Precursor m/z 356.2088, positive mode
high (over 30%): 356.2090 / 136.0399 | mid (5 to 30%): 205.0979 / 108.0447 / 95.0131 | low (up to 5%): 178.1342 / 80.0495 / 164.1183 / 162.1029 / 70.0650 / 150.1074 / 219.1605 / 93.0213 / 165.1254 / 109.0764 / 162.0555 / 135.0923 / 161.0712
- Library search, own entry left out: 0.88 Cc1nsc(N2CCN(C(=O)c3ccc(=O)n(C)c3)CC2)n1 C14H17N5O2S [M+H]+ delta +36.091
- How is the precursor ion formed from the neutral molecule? [M+H]+
- Assigned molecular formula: C19H25N5O2
- Key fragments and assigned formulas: 205.0979 C11H13N2O2+; 136.0399 C7H6NO2+; 108.0447 C6H6NO+
- How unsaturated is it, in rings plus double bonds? 10
- Putative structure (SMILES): COc1ccc(C(=O)N2CCN(c3cc(C)nc(C(C)C)n3)CC2)cn1
- Instrument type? Bruker timsTOF Pro 2
- Energy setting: stepped 20/40/60 eV
- CCS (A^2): 192.2
